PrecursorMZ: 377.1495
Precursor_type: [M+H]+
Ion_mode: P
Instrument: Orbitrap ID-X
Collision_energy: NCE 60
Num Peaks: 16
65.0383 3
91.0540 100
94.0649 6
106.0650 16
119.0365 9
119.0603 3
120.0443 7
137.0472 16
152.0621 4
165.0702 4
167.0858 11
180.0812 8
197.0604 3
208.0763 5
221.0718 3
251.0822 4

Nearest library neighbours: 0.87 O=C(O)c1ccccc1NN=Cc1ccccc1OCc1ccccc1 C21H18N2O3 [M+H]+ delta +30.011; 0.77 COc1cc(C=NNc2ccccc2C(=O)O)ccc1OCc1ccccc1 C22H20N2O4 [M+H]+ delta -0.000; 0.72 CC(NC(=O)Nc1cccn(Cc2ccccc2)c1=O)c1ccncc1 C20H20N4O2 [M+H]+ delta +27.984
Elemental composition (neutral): C22H20N2O4
Which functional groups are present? carboxylic acid; methoxy; aniline nitrogen; benzene ring
Give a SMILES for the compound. COc1cccc(C=NNc2ccccc2C(=O)O)c1OCc1ccccc1
